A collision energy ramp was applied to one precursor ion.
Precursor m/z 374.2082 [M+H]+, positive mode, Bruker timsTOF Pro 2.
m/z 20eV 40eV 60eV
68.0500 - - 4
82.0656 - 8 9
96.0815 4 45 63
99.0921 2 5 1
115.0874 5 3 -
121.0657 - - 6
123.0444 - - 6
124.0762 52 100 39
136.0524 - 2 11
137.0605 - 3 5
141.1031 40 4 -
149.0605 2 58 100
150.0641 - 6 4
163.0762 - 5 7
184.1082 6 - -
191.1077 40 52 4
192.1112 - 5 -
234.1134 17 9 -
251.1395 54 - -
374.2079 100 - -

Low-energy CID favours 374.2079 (C20H28N3O4+), whereas high-energy CID favours 149.0605 (C9H9O2+).
fragments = 251.1395 C13H19N2O3+; 234.1134 C13H16NO3+; 191.1077 C12H15O2+; 149.0605 C9H9O2+; 141.1031 C7H13N2O+; 136.0524 C6H6N3O+; 124.0762 C7H10NO+; 96.0815 C6H10N+
formula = C20H27N3O4
smiles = CC(C)(CNC(=O)NC1CC(=O)N(C2CC2)C1)c1ccc2c(c1)OCCO2
